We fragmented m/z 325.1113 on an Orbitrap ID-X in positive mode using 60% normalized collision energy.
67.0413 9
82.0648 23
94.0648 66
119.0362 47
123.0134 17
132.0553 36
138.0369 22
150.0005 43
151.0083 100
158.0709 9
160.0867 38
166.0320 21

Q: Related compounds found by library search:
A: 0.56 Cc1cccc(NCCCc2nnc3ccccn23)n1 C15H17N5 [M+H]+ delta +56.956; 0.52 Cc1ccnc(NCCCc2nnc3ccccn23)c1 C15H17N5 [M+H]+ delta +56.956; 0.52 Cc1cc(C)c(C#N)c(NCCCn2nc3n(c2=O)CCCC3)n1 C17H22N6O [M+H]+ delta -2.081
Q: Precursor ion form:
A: [M+H]+
Q: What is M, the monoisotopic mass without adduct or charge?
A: 324.1045
Q: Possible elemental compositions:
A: C7H20ClF2N6O2P (-0.5 ppm), C17H16N4OS (-1.4 ppm), C12H16F4N4S (+2.6 ppm); 29 CHNOPSFCl formulas within 5 ppm
Q: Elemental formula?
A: C17H16N4OS
Q: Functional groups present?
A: amide; thioether; benzene ring; imidazole
Q: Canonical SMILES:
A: n12cc(C3CC3)nc1ccc(C(=O)Nc1ccccc1SC)n2
Q: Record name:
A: 2-cyclopropyl-N-[2-(methylsulfanyl)phenyl]imidazo[1,2-b]pyridazine-6-carboxamide
